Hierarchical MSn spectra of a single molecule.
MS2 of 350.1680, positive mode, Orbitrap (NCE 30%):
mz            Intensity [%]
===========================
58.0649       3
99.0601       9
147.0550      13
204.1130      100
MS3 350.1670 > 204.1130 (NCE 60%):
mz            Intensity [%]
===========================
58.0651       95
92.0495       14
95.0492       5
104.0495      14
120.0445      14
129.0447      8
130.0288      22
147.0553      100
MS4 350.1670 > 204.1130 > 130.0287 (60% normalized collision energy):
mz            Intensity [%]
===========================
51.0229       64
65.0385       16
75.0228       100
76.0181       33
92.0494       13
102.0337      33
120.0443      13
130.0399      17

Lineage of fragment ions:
C18H22F2N3O2+ -(C7H8F2O)-> C11H14N3O+ -(C3H10N2)-> C8H4NO+
Adduct: [M+H]+
Formula: C18H21F2N3O2
Smiles: C1CC(C(=O)N(CC)Cc2nc3ccccc3c(=O)[nH]2)CCC1(F)F
